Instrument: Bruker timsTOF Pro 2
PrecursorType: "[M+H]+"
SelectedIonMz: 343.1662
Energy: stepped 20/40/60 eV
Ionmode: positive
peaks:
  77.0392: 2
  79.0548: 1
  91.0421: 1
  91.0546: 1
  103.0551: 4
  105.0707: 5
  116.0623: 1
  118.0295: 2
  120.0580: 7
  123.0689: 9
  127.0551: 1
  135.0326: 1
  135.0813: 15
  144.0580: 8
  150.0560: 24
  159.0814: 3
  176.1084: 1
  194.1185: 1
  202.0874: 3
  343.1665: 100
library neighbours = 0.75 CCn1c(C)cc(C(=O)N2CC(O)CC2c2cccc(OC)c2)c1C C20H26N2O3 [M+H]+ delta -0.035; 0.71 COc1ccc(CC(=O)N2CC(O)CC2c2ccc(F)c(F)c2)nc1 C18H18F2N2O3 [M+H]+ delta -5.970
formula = C19H22N2O4
smiles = COc1ccc(CC(=O)N2CC(O)CC2c2cccc(OC)c2)nc1
